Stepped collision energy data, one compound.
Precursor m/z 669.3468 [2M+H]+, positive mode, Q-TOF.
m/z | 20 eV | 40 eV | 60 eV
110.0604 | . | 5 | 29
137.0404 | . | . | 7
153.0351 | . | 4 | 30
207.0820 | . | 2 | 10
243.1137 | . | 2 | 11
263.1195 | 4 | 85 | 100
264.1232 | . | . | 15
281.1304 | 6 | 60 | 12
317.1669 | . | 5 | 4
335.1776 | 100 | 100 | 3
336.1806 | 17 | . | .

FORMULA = C18H23FN2O3
SMILES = O=C1CCC(CCNC(=O)c2ccc(F)c(COCC3CC3)c2)N1
